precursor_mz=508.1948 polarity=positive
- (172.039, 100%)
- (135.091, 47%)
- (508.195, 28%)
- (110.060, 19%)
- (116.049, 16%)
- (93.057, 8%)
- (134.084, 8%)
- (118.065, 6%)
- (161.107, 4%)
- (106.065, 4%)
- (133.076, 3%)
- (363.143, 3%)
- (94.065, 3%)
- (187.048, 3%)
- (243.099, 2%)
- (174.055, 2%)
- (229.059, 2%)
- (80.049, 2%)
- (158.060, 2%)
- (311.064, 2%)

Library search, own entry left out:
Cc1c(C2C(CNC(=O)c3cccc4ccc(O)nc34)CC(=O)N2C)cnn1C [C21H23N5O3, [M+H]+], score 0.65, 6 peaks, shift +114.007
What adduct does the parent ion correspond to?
[M+H]+
Neutral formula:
C27H24F3N5O2
Compound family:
Benzene and substituted derivatives / Anilides
Groups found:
amide, tertiary amine, aniline nitrogen, benzene ring, pyridine, piperazine, furan
Give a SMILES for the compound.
O=C(Nc1cc(C(F)(F)F)ccc1N1CCN(Cc2ccccn2)CC1)c1ccc(-c2ccncc2)o1
Record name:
SPHINX31
Instrument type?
Orbitrap ID-X
Energy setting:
NCE 20/45/60 merged
